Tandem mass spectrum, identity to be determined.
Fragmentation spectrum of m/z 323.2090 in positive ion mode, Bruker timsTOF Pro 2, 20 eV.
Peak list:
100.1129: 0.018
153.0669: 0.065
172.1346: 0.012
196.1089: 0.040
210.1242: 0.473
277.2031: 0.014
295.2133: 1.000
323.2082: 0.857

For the [M+H]+ case the neutral comes to 323.2090 - 1.0073 = 322.2017 Da.
Within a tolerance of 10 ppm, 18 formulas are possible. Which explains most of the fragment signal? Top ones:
C14H31N2O4P -1.3 ppm, 100%
C9H26N10OS +1.7 ppm, 98%
C15H31ClN2O3 -1.9 ppm, 100%
C16H26N4O3 +3.8 ppm, 100%
C11H27ClN8O +6.5 ppm, 98%
Candidate C16H26N4O3 preferred (+3.8 ppm, RDBE 6); candidates such as C14H31N2O4P achieve the same coverage only with more heteroatom kinds.
Formulas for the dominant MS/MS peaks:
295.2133 C15H27N4O2+, loss of carbon monoxide (CO)
210.1242 C10H16N3O2+, loss of C6H11NO
196.1089 C9H14N3O2+, loss of C7H13NO
153.0669 C7H9N2O2+, loss of C9H18N2O
Substructures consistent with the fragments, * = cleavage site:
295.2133 *NCCCN(C(=O)c1ccn(CCOC)n1)C(*)CC(C)C
210.1242 *CCCN(*)C(=O)c1ccn(CCOC)n1
196.1089 *CCN(*)C(=O)c1ccn(CCOC)n1
153.0669 *C(=O)c1ccn(CCOC)n1
Formula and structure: C16H26N4O3; COCCn1ccc(C(=O)N2CCCNC(=O)C2CC(C)C)n1
